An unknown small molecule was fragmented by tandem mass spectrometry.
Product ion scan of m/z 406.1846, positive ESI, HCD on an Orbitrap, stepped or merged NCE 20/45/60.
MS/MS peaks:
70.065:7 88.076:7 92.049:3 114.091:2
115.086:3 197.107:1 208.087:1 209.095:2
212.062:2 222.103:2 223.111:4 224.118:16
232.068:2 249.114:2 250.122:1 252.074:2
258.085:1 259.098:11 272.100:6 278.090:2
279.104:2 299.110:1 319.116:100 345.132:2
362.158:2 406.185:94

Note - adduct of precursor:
[M+H]+
Formula:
C20H22F3N5O
Which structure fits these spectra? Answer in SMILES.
Cc1cc(N2CCN(CCO)CC2)n2nc(C(F)(F)F)c(-c3ccccc3)c2n1
